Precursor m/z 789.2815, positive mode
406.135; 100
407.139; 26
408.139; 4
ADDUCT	[2M+Na]+
FORMULA	C21H19F2N3O2
INSTRUMENT	Bruker timsTOF Pro 2
COLLISION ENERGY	20/40/60 eV combined
CCS	286.8
